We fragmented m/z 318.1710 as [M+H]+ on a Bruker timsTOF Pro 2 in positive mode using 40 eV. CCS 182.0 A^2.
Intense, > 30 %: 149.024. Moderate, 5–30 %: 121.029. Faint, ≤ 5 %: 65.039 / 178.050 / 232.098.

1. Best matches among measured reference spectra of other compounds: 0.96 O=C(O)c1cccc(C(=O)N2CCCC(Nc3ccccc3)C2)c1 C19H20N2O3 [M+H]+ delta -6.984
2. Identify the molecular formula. C18H23NO4
3. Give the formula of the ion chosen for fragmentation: C18H24NO4+
4. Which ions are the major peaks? 232.098 C13H14NO3+, 149.024 C8H5O3+, 121.029 C7H5O2+
5. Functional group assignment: carboxylic acid, amide, benzene ring, piperidine
6. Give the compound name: 3-[4-(cyclopentyloxy)piperidine-1-carbonyl]benzoic acid
7. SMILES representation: O=C(O)c1cccc(C(=O)N2CCC(OC3CCCC3)CC2)c1
